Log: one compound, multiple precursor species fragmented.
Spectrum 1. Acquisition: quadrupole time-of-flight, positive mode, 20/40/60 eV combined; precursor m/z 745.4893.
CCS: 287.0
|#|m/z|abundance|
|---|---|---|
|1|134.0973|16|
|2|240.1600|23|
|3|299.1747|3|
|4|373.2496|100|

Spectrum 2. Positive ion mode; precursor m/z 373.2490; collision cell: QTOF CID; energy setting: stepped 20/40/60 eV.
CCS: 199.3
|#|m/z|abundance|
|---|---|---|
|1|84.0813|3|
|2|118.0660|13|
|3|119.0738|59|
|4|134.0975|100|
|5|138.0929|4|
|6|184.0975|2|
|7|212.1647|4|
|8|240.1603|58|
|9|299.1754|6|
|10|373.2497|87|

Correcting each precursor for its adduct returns 372.2410 from 745.4893 as [2M+H]+; 372.2417 from 373.2490 as [M+H]+.
formula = C22H32N2O3
fragments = from the [2M+H]+ precursor, 373.2496 C22H33N2O3+; 299.1747 C18H23N2O2+; 240.1600 C13H22NO3+; 134.0973 C9H12N+
smiles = CCc1ccccc1N1CC(C(=O)N2CCC(OCC(C)C)CC2)CC1=O
